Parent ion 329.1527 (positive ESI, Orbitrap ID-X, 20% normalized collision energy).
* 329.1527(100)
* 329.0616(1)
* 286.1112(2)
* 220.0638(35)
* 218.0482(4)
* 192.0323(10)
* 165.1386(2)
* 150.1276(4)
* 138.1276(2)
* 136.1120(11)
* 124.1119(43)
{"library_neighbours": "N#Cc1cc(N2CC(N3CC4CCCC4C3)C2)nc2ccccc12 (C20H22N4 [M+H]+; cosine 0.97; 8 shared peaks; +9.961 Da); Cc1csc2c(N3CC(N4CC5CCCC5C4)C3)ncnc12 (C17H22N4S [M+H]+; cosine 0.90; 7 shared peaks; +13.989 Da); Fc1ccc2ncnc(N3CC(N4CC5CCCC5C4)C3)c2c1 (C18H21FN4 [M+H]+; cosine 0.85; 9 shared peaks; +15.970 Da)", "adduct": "[M+H]+", "formula": "C18H21ClN4", "precursor_ion": "C18H22ClN4+", "fragments": "220.0638 C11H11ClN3+; 218.0482 C11H9ClN3+; 192.0323 C9H7ClN3+; 150.1276 C10H16N+; 136.1120 C9H14N+; 124.1119 C8H14N+", "groups": "tertiary amine, benzene ring, pyrrolidine, aryl chloride", "smiles": "Clc1ccc2nc(N3CC(N4CC5CCCC5C4)C3)cnc2c1"}
